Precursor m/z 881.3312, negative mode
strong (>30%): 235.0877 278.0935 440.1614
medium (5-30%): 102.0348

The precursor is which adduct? [2M-H]-
Exact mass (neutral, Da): 441.1689
Provide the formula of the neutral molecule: C26H23N3O4
Formula, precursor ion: C52H45N6O8-
What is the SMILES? Cc1ccc(C(CNC(=O)c2nn(Cc3ccccc3)c(=O)c3ccccc23)C(=O)O)cc1
Which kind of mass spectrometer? Bruker timsTOF Pro 2
Collision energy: 20/40/60 eV combined
Collision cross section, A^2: 290.9
